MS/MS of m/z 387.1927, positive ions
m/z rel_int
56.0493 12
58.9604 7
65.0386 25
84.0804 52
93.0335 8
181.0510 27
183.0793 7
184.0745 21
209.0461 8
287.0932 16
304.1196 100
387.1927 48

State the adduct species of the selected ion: [M+H]+. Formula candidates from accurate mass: C22H22N6O (-0.2 ppm), C17H33F2O3PS (-0.5 ppm), C14H24ClFN10 (-1.0 ppm), C11H27FN8O4S (-1.5 ppm), C27H24F2 (+2.1 ppm); 44 CHNOPSFCl formulas within 5 ppm. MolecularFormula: C22H22N6O. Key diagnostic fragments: 84.0804 = tetrahydropyridinium (piperidine type). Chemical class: Benzenoids > Benzene and substituted derivatives > Diphenylethers. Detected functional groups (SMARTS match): secondary amine; benzene ring; piperidine; pyrazole; pyrimidine. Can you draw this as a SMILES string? Nc1ncnc2c1c(-c1ccc(Oc3ccccc3)cc1)nn2C1CCCNC1. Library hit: Btk inhibitor 1. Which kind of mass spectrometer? Orbitrap ID-X, MSn scans merged into one pseudo-MS2. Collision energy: merged NCE 20/40/45/60.
